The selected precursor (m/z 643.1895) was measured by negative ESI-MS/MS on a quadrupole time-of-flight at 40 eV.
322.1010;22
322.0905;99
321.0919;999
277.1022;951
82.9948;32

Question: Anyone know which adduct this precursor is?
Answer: [2M-H]-
Question: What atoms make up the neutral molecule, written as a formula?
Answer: C15H18N2O4S
Question: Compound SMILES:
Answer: C1CN(C(=O)C2(C(=O)O)CC2)CCC1NC(=O)c1ccsc1
Question: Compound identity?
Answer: 1-[4-(thiophene-3-amido)piperidine-1-carbonyl]cyclopropane-1-carboxylic acid
